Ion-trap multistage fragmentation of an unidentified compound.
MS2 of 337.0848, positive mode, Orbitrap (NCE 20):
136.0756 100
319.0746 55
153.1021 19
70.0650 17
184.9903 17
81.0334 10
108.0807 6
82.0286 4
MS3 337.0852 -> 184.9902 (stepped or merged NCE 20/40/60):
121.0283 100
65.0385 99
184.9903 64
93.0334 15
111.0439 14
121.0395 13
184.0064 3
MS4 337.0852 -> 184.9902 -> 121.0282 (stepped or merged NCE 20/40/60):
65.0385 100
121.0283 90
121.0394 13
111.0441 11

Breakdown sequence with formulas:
C15H17N2O5S+ -(C8H12N2O)-> C7H5O4S+ -(O2S)-> C7H5O2+
Adduct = [M+H]+
Formula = C15H16N2O5S
Smiles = OC(=O)c1ccccc1S(=O)(=O)N1CCCC1c1cc(C)no1
